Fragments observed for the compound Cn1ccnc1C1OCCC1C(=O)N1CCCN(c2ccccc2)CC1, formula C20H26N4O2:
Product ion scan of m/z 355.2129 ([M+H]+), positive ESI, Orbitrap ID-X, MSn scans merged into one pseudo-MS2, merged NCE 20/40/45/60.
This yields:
Big peaks:
179.0814 [C9H11N2O2+], 133.0759 [C8H9N2+], 161.0709 [C9H9N2O+], 175.0866 [C10H11N2O+]
Mid-size peaks:
69.0334 [C4H5O+], 181.0971 [C9H13N2O2+], 111.0552 [C5H7N2O+], 56.0494 [C3H6N+], 41.0386 [C3H5+], 96.0681 [C5H8N2+], 118.0525 [C7H6N2+], 83.0603 [C4H7N2+]
